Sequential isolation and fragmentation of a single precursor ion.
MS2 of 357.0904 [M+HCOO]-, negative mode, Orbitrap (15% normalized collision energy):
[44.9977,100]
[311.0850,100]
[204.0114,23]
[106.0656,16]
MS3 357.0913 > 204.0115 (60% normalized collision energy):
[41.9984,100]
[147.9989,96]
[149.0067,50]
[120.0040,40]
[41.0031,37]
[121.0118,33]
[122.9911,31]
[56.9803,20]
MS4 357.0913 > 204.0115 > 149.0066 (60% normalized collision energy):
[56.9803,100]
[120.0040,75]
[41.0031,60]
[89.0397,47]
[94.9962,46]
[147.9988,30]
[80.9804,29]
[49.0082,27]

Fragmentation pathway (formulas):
C18H17N2O4S- -(C8H11NO2)-> C10H6NO2S- -(C2HNO)-> C8H5OS-
What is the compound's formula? C17H16N2O2S. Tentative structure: Cc1ccccc1NC(=O)NCc1cc(-c2ccoc2)cs1.
